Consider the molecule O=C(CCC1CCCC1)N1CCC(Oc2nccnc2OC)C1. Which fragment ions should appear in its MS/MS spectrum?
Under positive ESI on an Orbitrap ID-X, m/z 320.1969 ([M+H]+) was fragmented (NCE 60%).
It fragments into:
Short (≤ 5 %) | 96.0439, 194.1535, 55.0539
Medium (5–30 %) | 127.0497, 79.0538
Tall (> 30 %) | 70.0647
